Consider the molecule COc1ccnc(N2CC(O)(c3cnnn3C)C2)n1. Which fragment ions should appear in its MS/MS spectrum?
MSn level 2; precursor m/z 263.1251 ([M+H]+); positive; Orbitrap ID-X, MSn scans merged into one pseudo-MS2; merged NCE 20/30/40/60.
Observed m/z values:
263.1247 999 "C11H15N6O2+", 176.0818 976, 109.0395 751 "C5H5N2O+", 138.0660 606 "C6H8N3O+", 152.0816 549 "C7H10N3O+", 110.0599 405, 180.0766 369 "C8H10N3O2+", 204.0765 330
